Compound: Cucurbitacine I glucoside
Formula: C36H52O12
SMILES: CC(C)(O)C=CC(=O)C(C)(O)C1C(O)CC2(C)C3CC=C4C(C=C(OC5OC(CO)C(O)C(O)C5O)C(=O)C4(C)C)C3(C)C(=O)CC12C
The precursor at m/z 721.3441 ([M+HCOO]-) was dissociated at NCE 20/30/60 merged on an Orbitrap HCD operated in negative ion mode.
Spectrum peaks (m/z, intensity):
s [over 30%]	59.013,137.061,187.076,201.091,341.173,675.337
m [5 to 30%]	85.029,111.081,153.092,321.185,411.218,495.273
